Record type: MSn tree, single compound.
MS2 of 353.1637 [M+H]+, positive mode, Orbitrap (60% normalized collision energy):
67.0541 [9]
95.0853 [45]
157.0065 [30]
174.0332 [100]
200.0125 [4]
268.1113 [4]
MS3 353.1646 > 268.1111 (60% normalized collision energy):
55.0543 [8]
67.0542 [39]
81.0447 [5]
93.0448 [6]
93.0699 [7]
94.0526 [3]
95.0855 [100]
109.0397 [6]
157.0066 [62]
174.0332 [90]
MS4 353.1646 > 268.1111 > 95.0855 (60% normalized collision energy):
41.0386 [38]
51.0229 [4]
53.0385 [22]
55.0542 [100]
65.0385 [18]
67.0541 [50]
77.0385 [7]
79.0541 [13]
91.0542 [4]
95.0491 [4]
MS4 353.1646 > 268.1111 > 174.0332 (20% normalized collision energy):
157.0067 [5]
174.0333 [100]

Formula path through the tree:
C16H25N4O3S+ -(C4H7NO)-> C12H18N3O2S+ -(C5H7N3O2S)-> C7H11+
C16H25N4O3S+ -(C4H7NO)-> C12H18N3O2S+ -(C7H10)-> C5H8N3O2S+
FORMULA: C16H24N4O3S
CLASS: Prenol lipids / Monoterpenoids
SMILES: c1cc(NC2CC3CCC2C3)c(S(=O)(=O)NC(=O)NC(C)C)cn1
